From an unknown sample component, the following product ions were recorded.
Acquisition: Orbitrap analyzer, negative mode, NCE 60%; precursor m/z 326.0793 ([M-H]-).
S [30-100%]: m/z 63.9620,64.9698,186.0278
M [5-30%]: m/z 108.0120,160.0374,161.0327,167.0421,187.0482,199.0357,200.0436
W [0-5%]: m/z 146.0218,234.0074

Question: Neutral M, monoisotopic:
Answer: 327.0864
Question: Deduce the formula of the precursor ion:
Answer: C11H15F3N3O3S-
Question: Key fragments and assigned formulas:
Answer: 187.0482 C8H6F3N2-, 64.9698 HO2S-, 63.9620 O2S-
Question: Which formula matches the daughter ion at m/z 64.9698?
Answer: HO2S-
Question: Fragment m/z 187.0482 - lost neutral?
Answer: C3H9NO3S
Question: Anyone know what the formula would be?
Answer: C11H16F3N3O3S
Question: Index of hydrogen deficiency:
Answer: 4
Question: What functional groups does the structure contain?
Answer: methoxy; aniline nitrogen; sulfonamide; pyridine; trifluoromethyl
Question: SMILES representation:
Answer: CCNS(=O)(=O)c1ccc(C(F)(F)F)nc1NCCOC
